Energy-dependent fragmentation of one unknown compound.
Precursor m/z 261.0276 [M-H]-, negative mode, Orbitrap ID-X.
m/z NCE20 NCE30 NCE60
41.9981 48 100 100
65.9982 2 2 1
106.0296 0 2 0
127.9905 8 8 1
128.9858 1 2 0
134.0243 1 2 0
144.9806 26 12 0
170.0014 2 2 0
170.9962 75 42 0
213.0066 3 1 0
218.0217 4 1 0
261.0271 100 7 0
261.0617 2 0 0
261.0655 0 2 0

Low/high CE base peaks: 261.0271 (C9H10ClN2O5-) / 41.9981 (CNO-).
Formula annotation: C9H11ClN2O5. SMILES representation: c1(Cl)cn(C2CC(O)C(CO)O2)c(=O)[nH]c1=O. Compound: 5-Chloro-2'-deoxyuridine.
